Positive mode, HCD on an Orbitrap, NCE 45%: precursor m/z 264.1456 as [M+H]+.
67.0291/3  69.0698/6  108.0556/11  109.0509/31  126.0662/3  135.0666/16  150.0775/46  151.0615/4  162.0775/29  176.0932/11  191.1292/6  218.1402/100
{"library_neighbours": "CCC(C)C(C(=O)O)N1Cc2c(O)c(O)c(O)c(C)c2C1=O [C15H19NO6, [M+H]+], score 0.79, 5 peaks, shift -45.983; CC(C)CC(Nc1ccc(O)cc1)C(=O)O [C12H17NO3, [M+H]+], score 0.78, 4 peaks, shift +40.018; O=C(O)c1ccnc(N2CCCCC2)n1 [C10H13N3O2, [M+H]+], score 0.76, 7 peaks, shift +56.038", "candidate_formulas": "C12H17N5O2 (+0.4 ppm), C12H25NOS2 (+2.2 ppm), C7H18ClN9 (+3.6 ppm), C9H18FN5O3 (-4.0 ppm)", "formula": "C12H17N5O2", "fragments": "218.1402 C11H16N5+, 176.0932 C8H10N5+, 162.0775 C7H8N5+, 150.0775 C6H8N5+, 135.0666 C6H7N4+, 69.0698 C5H9+", "smiles": "CCCCC(Nc1cc(C)nc2ncnn12)C(=O)O"}
